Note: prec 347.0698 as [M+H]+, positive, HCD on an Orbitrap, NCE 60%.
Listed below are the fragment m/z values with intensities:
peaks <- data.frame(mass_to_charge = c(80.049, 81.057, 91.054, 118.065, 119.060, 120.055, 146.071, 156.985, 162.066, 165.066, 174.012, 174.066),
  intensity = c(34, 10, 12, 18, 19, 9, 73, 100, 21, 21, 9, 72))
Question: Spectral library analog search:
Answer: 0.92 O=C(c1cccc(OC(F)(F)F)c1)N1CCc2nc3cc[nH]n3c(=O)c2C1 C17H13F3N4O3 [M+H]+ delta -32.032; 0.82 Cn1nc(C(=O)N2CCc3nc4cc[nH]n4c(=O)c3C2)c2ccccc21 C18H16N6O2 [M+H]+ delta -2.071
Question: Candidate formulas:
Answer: C16H12ClFN4O2 (-2.2 ppm), C19H10F4O2 (+2.4 ppm), C19H19ClS2 (+2.5 ppm), C14H19O6PS (-4.3 ppm); 65 CHNOPSFCl formulas within 5 ppm
Question: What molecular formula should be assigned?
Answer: C16H12ClFN4O2
Question: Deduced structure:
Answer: O=C(c1cc(F)ccc1Cl)N1CCc2nc3cc[nH]n3c(=O)c2C1
